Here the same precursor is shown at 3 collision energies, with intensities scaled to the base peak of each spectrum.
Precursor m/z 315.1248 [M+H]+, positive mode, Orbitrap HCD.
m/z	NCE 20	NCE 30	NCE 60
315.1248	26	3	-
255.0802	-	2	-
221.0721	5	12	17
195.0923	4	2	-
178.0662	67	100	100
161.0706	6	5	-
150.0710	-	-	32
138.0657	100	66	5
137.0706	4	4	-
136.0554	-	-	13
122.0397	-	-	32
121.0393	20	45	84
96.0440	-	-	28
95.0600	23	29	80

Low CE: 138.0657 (C6H8N3O+) most intense. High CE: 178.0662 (C10H9FNO+) most intense.
Provide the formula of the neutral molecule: C16H15FN4O2. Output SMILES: O=C(Nc1ccccn1)NC1CC(=O)N(c2ccc(F)cc2)C1.
